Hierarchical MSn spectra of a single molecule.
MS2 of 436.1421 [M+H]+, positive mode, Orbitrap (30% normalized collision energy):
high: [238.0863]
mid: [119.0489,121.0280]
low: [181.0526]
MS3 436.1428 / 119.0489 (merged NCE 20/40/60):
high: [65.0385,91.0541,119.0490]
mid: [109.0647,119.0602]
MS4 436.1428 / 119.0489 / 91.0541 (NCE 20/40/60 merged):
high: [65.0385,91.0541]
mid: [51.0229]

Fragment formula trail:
C24H23ClN3O3+, minus C16H16ClN3O2 gives C8H7O+, minus CO gives C7H7+
Provide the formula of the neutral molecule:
C24H22ClN3O3
Assigned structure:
Cc1ccc(C(=O)Nc2ccc(C(=O)NCCNC(=O)c3ccccc3Cl)cc2)cc1
